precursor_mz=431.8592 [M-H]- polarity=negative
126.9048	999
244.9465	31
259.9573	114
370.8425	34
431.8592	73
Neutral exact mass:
432.8672
Provide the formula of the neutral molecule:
C9H9I2NO3
Annotated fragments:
370.8425 C8H5I2O-; 259.9573 C8H7INO-; 244.9465 C8H6IO-; 126.9048 I-
Signature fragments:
126.9048 = iodide
How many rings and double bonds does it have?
5
Into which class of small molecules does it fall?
Organic acids and derivatives > Carboxylic acids and derivatives
What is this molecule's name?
3,5-Diiodo-L-tyrosine
Q: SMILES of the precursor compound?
NC(Cc1cc(I)c(O)c(I)c1)C(=O)O
Organism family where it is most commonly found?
Hominidae
Instrument:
Orbitrap ID-X, MSn scans merged into one pseudo-MS2
CE:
NCE 20/30/40/60 merged
